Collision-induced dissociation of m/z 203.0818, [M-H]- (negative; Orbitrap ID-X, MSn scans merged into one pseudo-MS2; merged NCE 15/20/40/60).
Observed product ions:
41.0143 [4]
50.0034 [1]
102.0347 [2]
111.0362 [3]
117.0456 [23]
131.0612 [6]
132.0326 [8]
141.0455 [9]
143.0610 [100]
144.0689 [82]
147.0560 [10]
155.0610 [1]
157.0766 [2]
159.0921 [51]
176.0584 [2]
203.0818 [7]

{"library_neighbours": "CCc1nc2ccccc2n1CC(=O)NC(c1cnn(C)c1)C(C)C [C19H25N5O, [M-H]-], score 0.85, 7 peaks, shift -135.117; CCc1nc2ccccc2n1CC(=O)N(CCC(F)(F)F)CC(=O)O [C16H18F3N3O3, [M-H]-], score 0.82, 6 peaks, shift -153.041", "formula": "C11H12N2O2", "neutral_losses": "CO2 (carbon dioxide) to 159.0921, C2H4O2 (acetic acid) to 143.0610", "smiles": "CCc1nc2ccccc2n1CC(=O)O"}
